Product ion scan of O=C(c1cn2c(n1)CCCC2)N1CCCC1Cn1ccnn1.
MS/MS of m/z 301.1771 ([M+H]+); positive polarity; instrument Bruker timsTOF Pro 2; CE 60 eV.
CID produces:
s, over 30%: [149.0719 [C8H9N2O+]]
m, 5 to 30%: [94.0658 [C6H8N+], 107.0246 [C5H3N2O+], 121.0766 [C7H9N2+]]
w, up to 5%: [79.0299 [C4H3N2+], 80.0378 [C4H4N2+], 121.0402 [C6H5N2O+]]
Collision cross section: 167.8
